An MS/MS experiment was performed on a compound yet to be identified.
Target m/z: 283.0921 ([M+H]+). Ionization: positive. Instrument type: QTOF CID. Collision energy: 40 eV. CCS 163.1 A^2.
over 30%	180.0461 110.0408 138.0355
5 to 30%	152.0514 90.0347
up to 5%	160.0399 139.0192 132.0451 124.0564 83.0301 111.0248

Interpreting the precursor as [M+H]+ gives M = 283.0921 - 1.0073, i.e. 282.0848 Da.
Filtering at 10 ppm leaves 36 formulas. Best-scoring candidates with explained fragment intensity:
C10H16F2N2O3S -0.5 ppm, 97%
C13H15FN2O2S +3.5 ppm, 100%
C8H16ClFN6S +6.6 ppm, 97%
C10H13F3N2O4 +7.4 ppm, 97%
C8H13F3N6S -9.3 ppm, 100%
Although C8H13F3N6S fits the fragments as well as C13H15FN2O2S does, the formula is C13H15FN2O2S (+3.5 ppm, RDBE 7).
Assign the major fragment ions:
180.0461 C9H7FNO2+, loss of C4H9NS
160.0399 C9H6NO2+, loss of C4H10FNS
152.0514 C8H7FNO+, loss of C5H9NOS
138.0355 C7H5FNO+, loss of C6H11NOS
124.0564 C7H7FN+, loss of C6H9NO2S
110.0408 C6H5FN+, loss of C7H11NO2S
Taken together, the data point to CC(=O)Nc1cc(C(=O)N2CCSCC2)ccc1F (C13H15FN2O2S).
